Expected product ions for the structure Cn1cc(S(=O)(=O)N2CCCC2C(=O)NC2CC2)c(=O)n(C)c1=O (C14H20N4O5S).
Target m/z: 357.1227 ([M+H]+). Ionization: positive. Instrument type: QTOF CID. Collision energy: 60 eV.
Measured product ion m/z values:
medium [5-30%]: m/z 70.0649, 84.0443, 110.0595, 145.9911
large [>30%]: m/z 68.0495, 69.0569, 127.0505, 203.0117
CCS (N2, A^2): 179.2
